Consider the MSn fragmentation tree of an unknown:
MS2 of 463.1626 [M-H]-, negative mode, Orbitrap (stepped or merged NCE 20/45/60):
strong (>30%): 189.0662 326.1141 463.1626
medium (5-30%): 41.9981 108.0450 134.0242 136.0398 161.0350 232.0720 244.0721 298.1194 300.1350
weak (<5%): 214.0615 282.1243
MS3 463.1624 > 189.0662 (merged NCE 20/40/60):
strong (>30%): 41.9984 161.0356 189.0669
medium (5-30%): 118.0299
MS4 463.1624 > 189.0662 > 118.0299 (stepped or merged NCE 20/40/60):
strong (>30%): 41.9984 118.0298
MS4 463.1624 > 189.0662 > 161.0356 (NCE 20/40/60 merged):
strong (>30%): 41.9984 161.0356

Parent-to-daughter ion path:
C24H23N4O6- -(C14H14N2O4)-> C10H9N2O2- -(C3H5NO)-> C7H4NO-
C24H23N4O6- -(C14H14N2O4)-> C10H9N2O2- -(C2H4)-> C8H5N2O2-
Formula	C24H24N4O6
Smiles	CCn1c(=O)[nH]c2cc(C(=O)N3CCC(C(=O)Nc4ccc5c(c4)OCO5)CC3)ccc2c1=O
